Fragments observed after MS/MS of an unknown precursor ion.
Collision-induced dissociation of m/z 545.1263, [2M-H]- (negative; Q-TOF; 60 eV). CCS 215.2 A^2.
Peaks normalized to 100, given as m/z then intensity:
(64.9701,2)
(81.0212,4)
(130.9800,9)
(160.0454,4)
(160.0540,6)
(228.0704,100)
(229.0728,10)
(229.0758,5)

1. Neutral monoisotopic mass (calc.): 273.0671
2. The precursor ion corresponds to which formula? C22H29N2O10S2-
3. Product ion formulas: 228.0704 C10H14NO3S-, 160.0454 C6H10NO2S-, 130.9800 C4H3O3S-
4. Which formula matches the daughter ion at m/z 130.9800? C4H3O3S-
5. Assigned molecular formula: C11H15NO5S
6. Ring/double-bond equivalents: 5
7. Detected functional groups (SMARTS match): carboxylic acid; sulfonamide; piperidine; furan
8. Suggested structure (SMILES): CC1CC(C(=O)O)CN(S(=O)(=O)c2ccoc2)C1
